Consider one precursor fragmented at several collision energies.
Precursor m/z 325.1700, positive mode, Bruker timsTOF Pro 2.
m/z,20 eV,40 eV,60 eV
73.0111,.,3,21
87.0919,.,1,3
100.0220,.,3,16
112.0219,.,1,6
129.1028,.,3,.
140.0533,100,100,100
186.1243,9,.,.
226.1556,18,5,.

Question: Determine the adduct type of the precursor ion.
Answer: [M+H]+
Question: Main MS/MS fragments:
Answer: 226.1556 C11H20N3O2+; 140.0533 C7H10NS+; 100.0220 C4H6NS+
Question: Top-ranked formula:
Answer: C15H24N4O2S
Question: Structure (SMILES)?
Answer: CC(=O)N1CCN(C(=O)CNC(C)(C)c2ncc(C)s2)CC1
